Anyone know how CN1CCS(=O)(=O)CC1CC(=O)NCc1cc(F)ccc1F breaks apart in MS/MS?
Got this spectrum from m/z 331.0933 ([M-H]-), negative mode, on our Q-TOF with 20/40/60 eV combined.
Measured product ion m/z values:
Minor (up to 5%): m/z 64.970 / 105.001 / 331.097
Moderate (5 to 30%): m/z 63.962 / 78.985 / 119.017 / 131.017
Major (over 30%): m/z 162.059
